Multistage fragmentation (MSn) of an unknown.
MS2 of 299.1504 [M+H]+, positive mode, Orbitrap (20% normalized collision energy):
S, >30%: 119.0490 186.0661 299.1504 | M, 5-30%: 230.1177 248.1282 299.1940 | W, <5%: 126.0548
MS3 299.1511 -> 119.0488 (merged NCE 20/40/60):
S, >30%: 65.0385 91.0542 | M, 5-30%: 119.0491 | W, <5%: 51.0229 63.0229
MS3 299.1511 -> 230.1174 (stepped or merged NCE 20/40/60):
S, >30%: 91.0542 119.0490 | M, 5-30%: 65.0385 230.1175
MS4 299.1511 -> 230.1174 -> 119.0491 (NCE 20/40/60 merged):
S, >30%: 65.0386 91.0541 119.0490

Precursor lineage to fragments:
C16H19N4O2+ -(C8H12N4O)-> C8H7O+
C16H19N4O2+ -(C2H3N3)-> C14H16NO2+ -(C6H9NO)-> C8H7O+
Formula: C16H18N4O2
Smiles: O=C(c1cccc(Cn2ccnn2)c1)N1CC2COCC2C1
